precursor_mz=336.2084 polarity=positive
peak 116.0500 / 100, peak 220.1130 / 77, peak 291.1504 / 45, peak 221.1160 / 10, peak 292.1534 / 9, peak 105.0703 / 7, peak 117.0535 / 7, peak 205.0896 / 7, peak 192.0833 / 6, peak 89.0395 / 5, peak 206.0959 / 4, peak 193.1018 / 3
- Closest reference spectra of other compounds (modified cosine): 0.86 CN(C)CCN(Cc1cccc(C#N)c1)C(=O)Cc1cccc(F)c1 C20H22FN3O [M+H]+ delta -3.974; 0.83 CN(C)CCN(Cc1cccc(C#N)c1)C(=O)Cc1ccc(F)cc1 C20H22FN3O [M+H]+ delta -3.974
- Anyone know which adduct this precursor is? [M+H]+
- Composition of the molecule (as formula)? C21H25N3O
- Note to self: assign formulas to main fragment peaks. 291.1504 C19H19N2O+, 220.1130 C16H14N+, 116.0500 C8H6N+
- SMILES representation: Cc1cccc(CC(=O)N(CCN(C)C)Cc2cccc(C#N)c2)c1
- Which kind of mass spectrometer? Bruker timsTOF Pro 2
- Which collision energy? 40 eV
